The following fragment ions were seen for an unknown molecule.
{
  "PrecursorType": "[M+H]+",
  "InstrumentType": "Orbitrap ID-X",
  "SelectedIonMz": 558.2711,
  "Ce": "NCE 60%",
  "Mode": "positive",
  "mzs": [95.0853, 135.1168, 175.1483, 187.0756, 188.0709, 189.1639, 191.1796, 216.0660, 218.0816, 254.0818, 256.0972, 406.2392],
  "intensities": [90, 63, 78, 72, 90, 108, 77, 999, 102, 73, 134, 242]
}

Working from [M+H]+: M = 558.2711 - 1.0073 = 557.2638 Da.
Taking C30H39NO9 from the 156 candidates at 5 ppm (+2.4 ppm error, RDBE 12).
Interpreting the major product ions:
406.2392 C26H32NO3+, loss of C4H8O6
256.0972 C15H14NO3+, loss of C15H26O6
218.0816 C12H12NO3+, loss of C18H28O6
216.0660 C12H10NO3+, loss of C18H30O6
189.1639 C14H21+, loss of C16H19NO9
Based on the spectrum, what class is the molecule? Organic acids and derivatives > Carboxylic acids and derivatives > Amino acids, peptides, and analogues
The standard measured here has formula C30H39NO9 and structure CC(=O)OC1CCC2(C)C(CCC(C)C23Cc2c(O)cc4c(c2O3)CN(C(CCC(=O)O)C(=O)O)C4=O)C1(C)C.
